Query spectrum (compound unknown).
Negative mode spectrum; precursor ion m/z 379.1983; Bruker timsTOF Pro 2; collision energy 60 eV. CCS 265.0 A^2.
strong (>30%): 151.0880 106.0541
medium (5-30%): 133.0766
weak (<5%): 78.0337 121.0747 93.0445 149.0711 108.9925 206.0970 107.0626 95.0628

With [M+HCOO]- as the ion type, we get M = 379.1983 - 44.9982 = 334.2001.
Of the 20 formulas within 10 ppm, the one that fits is C17H26N4O3 (-1.2 ppm, RDBE 7).
Candidate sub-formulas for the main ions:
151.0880 C8H11N2O-, loss of C10H16N2O4
133.0766 C8H9N2-, loss of C10H18N2O5
106.0541 C6H6N2-, loss of C12H21N2O5
78.0337 C5H4N-, loss of C13H23N3O5
Product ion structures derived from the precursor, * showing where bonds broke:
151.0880 *C1CCCOC1c1cn[nH]c1
Output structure C1(O)CCC2CCN(C(=O)NCC3CCCOC3c3cn[nH]c3)C12, formula C17H26N4O3.
